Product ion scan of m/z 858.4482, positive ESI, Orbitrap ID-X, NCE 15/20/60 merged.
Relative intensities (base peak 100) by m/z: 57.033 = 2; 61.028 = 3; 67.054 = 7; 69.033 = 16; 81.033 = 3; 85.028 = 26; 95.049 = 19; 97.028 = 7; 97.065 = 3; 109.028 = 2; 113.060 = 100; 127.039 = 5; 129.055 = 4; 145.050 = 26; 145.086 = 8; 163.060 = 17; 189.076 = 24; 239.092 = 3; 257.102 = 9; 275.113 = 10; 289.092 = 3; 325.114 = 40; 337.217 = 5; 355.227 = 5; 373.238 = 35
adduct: [M+NH4]+
formula: C42H64O17
smiles: COC1CC(OC2CCC3(C)C(=CCC4C3CCC3(C)C(C5=CC(=O)OC5)CCC43O)C2)OC(C)C1OC1OC(COC2OC(CO)C(O)C(O)C2O)C(O)C(O)C1O
